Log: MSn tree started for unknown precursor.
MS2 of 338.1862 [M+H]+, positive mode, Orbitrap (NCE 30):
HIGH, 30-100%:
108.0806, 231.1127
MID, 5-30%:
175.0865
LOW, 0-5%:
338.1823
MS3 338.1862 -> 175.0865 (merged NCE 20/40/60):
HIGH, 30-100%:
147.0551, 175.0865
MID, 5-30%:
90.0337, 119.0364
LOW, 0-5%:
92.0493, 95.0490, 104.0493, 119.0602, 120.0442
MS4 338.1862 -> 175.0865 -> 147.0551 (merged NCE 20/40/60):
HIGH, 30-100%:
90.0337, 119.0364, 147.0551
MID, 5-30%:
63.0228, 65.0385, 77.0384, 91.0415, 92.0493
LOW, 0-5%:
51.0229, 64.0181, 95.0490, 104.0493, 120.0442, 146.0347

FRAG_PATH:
C20H24N3O2+ -(C10H13NO)-> C10H11N2O+ -(C2H4)-> C8H7N2O+
Question: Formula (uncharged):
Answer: C20H23N3O2
Question: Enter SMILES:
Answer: CCC(=O)N1CCCc2ccc(NC(=O)Nc3cccc(C)c3)cc21
